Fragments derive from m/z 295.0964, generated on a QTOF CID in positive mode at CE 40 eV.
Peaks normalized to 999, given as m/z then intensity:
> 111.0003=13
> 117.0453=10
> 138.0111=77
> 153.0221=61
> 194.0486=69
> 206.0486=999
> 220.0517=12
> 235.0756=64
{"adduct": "[M+H]+", "neutral_mass": "294.0884", "formula": "C13H15ClN4O2", "rdbe": "8", "smiles": "COCC(=O)NCCc1nc(-c2ccc(Cl)cc2)n[nH]1", "name": "N-{2-[3-(4-chlorophenyl)-1H-1,2,4-triazol-5-yl]ethyl}-2-methoxyacetamide"}
